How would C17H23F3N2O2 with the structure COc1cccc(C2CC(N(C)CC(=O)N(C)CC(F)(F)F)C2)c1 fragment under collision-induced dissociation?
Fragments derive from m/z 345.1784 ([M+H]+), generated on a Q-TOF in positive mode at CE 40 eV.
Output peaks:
91.055 / 39.0;
105.071 / 11.9;
107.050 / 17.0;
119.050 / 17.9;
121.066 / 28.9;
128.063 / 11.8;
129.070 / 21.5 = C10H9+;
130.078 / 9.7 = C10H10+;
131.050 / 13.2;
131.086 / 10.4;
146.073 / 57.8;
161.097 / 100.0
Collision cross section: 185.3
